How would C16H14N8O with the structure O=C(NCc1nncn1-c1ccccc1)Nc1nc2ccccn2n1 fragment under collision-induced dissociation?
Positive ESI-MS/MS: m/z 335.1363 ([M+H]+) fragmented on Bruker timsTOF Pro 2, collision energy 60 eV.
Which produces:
77.0389 : 0.13 / 78.0341 : 0.04 / 91.0296 : 0.04 / 91.0551 : 0.03 / 93.0454 : 0.08 / 104.0503 : 0.06 / 118.0408 : 0.03 / 119.0245 : 0.04 / 119.0481 : 0.04 / 120.0328 : 0.04 / 131.0611 : 0.11 / 133.0517 : 0.05 / 135.0672 : 0.12 / 146.0724 : 0.38 / 158.0719 : 0.04 / 161.0467 : 1.00
CCS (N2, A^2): 179.3
